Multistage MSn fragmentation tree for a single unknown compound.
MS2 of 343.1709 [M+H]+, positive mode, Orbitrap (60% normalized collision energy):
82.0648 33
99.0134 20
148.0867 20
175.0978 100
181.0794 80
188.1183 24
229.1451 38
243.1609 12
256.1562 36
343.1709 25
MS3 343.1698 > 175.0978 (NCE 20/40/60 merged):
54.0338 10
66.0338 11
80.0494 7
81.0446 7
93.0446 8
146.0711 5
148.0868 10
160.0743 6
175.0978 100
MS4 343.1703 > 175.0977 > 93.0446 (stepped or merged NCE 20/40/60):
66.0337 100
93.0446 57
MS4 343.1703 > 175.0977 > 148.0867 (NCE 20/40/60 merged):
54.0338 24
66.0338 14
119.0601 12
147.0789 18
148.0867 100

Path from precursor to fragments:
C17H23N6S+ -(C8H12N2S)-> C9H11N4+ -(CHN)-> C8H10N3+
Formula: C17H22N6S
Smiles: CCc1nnc(C2CCN(c3cc(C)nc4cc(C)nn34)CC2)s1
